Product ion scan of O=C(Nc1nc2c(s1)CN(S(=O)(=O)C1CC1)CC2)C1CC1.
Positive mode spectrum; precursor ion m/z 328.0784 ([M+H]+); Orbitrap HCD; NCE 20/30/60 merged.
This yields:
# large, >30%
127.0321 [C5H7N2S+], 260.0524 [C9H14N3O2S2+], 328.0782 [C13H18N3O3S2+]
# medium, 5-30%
69.0332 [C4H5O+], 139.0322 [C6H7N2S+]
# small, <5%
41.0384 [C3H5+], 100.0212 [C4H6NS+], 128.0399 [C5H8N2S+], 134.0267 [C4H8NO2S+], 154.0431 [C6H8N3S+], 155.0509 [C6H9N3S+]
